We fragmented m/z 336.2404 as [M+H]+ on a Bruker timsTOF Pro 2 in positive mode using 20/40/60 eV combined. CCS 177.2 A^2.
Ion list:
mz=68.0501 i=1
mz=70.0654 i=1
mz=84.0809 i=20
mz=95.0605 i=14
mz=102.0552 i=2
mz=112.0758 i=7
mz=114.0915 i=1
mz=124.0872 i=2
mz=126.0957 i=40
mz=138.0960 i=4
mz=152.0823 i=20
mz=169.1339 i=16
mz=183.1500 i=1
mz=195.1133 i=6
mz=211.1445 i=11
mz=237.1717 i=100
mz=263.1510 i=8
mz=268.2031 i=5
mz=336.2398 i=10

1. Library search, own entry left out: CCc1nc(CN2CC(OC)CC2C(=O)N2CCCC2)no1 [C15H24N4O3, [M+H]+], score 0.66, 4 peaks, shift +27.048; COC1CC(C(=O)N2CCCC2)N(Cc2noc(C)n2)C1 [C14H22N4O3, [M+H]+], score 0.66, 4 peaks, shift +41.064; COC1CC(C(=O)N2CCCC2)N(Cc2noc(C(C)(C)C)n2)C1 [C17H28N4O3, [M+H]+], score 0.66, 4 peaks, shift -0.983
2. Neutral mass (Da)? 335.2321
3. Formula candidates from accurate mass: C15H34N3O3P (-2.0 ppm), C17H29N5O2 (+3.0 ppm), C17H37NOS2 (+4.4 ppm), C12H30ClN9 (+5.5 ppm); 10 CHNOPSFCl formulas within 10 ppm
4. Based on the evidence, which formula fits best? C17H29N5O2
5. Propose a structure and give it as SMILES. CC(C)CNC(=O)N1CCCC(C(=O)N(C)CCn2cccn2)C1
